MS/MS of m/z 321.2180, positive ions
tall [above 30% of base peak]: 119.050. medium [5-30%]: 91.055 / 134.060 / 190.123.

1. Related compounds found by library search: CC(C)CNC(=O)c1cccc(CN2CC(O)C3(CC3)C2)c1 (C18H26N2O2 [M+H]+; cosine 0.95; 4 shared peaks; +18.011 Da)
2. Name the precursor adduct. [M+H]+
3. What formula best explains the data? C18H28N2O3
4. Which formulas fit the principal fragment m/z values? 190.123 C12H16NO+, 134.060 C8H8NO+, 119.050 C8H7O+, 91.055 C7H7+
5. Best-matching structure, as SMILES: COC1CC(CO)N(Cc2cccc(C(=O)NCC(C)C)c2)C1
6. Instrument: Bruker timsTOF Pro 2
7. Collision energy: 40 eV
8. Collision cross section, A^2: 182.2
